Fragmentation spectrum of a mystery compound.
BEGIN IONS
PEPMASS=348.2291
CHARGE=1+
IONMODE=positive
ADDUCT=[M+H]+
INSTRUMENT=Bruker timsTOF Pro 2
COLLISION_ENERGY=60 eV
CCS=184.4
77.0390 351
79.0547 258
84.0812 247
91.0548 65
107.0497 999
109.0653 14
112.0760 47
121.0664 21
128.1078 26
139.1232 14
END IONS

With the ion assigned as [M+H]+, the free molecule has mass 348.2291 - 1.0073 = 347.2218.
Elemental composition C19H29N3O3 (+2.7 ppm, RDBE 7), picked from 20 formulas within 10 ppm.
Key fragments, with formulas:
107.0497 C7H7O+, loss of C12H23N3O2
91.0548 C7H7+, loss of C12H23N3O3; benzyl/tropylium
84.0812 C5H10N+, loss of C14H20N2O3; tetrahydropyridinium (piperidine type)
79.0547 C6H7+, loss of C13H23N3O3
77.0390 C6H5+, loss of C13H25N3O3; phenyl
All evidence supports C19H29N3O3 with the connectivity CCNC(=O)C1CCCN(C(=O)NCc2ccccc2OC(C)C)C1.
